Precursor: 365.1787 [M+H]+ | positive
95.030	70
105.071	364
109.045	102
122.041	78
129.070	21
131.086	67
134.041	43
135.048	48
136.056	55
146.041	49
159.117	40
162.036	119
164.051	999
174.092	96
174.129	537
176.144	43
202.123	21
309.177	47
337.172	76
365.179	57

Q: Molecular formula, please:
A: C21H21FN4O
Q: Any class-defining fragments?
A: 109.045 = fluorobenzyl
Q: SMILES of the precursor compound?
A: Cc1ccccc1C1CCN(C(=O)c2cn(-c3ccc(F)cc3)nn2)CC1
Q: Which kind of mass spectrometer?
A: Bruker timsTOF Pro 2
Q: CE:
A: stepped 20/40/60 eV
